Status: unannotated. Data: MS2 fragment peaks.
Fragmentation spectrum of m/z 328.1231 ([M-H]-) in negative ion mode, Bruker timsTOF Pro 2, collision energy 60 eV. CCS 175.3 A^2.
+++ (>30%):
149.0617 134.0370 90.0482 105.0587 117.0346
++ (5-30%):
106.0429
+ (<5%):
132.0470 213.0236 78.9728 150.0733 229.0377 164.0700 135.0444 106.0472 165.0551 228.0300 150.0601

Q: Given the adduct [M-H]-, what is the neutral mass? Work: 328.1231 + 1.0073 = 329.1304 Da.
Mass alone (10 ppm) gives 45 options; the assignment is C15H23NO5S, error +2.1 ppm, RDBE 5.
What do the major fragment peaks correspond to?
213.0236 C9H9O4S-, loss of C6H13NO
149.0617 C9H9O2-, loss of C6H13NO3S
134.0370 C8H6O2-, loss of C7H16NO3S
117.0346 C8H5O-, loss of C7H17NO4S
106.0429 C7H6O-, loss of C8H16NO4S
90.0482 C7H6-, loss of C8H16NO5S
78.9728 HNO2S-, loss of C15H21O3
Matched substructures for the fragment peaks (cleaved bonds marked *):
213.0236 *S(=O)(=O)c1cccc(C(=O)OC)c1C
149.0617 *c1cccc(C(=O)OC)c1C
117.0346 *C(=O)c1cccc(*)c1C
90.0482 *c1cccc(*)c1C
Confirmed: N(C(C)(C)C(C)(C)O)S(=O)(=O)c1cccc(C(=O)OC)c1C (C15H23NO5S).
